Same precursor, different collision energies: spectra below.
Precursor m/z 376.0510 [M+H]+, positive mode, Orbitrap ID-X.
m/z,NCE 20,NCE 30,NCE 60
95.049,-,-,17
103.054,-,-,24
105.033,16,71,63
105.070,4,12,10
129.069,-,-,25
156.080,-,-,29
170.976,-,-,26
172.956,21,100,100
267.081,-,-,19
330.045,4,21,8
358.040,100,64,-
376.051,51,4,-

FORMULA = C19H15Cl2NO3
SMILES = O=C(O)CCCc1nc(-c2ccc(Cl)c(Cl)c2)c(-c2ccccc2)o1
